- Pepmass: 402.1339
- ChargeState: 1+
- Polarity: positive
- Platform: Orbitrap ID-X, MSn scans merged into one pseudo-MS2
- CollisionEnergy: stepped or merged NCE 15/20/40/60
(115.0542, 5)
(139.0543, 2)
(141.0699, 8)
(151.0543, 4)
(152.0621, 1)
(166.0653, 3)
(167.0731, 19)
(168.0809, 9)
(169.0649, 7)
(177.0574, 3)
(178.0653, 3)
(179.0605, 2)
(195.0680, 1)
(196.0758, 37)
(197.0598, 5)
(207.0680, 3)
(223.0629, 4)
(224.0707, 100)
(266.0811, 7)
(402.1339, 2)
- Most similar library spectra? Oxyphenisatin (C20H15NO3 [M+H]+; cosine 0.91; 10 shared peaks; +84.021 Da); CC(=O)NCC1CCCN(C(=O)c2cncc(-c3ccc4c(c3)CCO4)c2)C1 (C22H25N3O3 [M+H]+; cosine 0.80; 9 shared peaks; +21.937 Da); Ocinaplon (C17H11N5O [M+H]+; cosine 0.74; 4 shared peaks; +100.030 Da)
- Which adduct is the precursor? [M+H]+
- Candidate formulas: C20H15F4N5 (+0.7 ppm), C24H19NO5 (+0.7 ppm), C11H25Cl2N9OS (-3.4 ppm), C19H19F4NO4 (+4.0 ppm); 72 CHNOPSFCl formulas within 5 ppm
- Formula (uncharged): C24H19NO5
- Assigned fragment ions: 266.0811 C16H12NO3+; 224.0707 C14H10NO2+; 196.0758 C13H10NO+
- Which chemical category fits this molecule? Benzenoids / Phenol esters
- What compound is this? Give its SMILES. CC(=O)Oc1ccc(C2(c3ccc(OC(C)=O)cc3)C(=O)Nc3ccccc32)cc1
- Identify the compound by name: Oxyphenisatin acetate
